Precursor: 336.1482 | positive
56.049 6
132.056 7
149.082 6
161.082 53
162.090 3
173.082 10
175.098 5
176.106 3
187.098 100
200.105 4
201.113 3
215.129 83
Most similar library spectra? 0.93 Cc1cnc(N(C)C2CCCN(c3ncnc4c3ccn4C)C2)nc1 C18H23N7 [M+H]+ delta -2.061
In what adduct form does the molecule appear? [M+H]+
Calculate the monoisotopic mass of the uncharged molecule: 335.1416
Possible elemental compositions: C13H23FN3O4P (-0.3 ppm), C15H21N5O2S (-2.0 ppm), C8H24ClFN7O2P (+2.3 ppm), C15H27ClNO3P (-2.3 ppm), C16H27Cl2NO2 (-2.9 ppm); 23 CHNOPSFCl formulas within 5 ppm
Deduce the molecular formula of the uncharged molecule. C15H21N5O2S
Which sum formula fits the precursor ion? C15H22N5O2S+
What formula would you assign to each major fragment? 215.129 C12H15N4+; 187.098 C10H11N4+; 173.082 C9H9N4+; 161.082 C8H9N4+; 132.056 C7H6N3+
Neutral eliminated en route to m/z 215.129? C3H7NO2S
Structure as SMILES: Cn1ccc2c(N3CCCC(NS(=O)(=O)C4CC4)C3)ncnc21
Which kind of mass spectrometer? Orbitrap ID-X
Which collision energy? NCE 60%
